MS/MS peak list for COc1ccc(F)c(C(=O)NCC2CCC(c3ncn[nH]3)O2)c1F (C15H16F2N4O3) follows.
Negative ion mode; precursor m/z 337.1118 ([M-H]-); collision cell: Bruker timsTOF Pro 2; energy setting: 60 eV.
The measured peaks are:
143.031 | 17 "C7H5F2O-"
128.008 | 100
123.025 | 48
109.008 | 13
108.056 | 66 "C5H6N3-"
108.001 | 53
103.018 | 8 "C7H3O-"
95.029 | 8 "C6H4F-"
89.002 | 12
87.995 | 9
80.006 | 9
75.023 | 11
CCS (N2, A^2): 169.9
